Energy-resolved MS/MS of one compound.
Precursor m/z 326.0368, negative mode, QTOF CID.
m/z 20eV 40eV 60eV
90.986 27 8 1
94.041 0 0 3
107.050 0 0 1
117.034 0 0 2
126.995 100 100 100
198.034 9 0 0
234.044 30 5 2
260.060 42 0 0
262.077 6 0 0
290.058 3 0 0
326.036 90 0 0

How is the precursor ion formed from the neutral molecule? [M-H]-
Note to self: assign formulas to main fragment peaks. 260.060 C13H11ClN3O-, 234.044 C11H9ClN3O-, 126.995 C6H4ClO-, 90.986 C2H3O2S-
Elemental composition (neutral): C13H14ClN3O3S
Resolved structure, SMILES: O=S1(=O)CCc2nnc(COc3ccc(Cl)cc3)n2CC1
Record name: 3-[(4-chlorophenoxy)methyl]-5H,6H,8H,9H-7lambda6-[1,2,4]triazolo[4,3-d][1,4]thiazepine-7,7-dione
